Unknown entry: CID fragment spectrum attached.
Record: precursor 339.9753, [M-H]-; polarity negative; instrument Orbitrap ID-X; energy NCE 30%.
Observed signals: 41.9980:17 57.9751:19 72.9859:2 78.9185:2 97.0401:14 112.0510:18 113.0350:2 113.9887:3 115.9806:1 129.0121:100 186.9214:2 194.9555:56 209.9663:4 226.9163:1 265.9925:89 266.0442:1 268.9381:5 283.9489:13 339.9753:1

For [M-H]- the neutral molecule weighs 339.9753 + 1.0073 = 340.9826.
Elemental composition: C12H12BrN3O2S, -2.3 ppm, RDBE 8.
Breaking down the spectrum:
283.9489 C9H7BrN3OS-, loss of C3H4O
129.0121 C4H5N2OS-, loss of C8H6BrNO
97.0401 C4H5N2O-, loss of C8H6BrNOS
57.9751 CNS-, loss of C11H11BrN2O2
41.9980 CNO-, loss of C11H11BrN2OS; cyanate
Substructures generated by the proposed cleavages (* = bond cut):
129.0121 *Sc1nnc(CC)o1
97.0401 *c1nnc(CC)o1
Verdict: CCc1nnc(SCC(=O)Nc2cccc(Br)c2)o1 (formula C12H12BrN3O2S).
